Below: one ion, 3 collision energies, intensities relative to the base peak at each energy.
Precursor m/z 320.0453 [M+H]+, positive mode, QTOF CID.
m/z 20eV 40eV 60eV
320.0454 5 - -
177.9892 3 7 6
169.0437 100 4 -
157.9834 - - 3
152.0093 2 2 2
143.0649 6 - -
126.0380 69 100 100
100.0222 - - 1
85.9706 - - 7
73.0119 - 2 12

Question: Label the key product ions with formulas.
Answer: 169.0437 C7H9N2OS+
Question: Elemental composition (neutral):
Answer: C10H11F2N5OS2
Question: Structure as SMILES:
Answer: Cc1csc(C(C)NC(=O)Nc2nnc(C(F)F)s2)n1
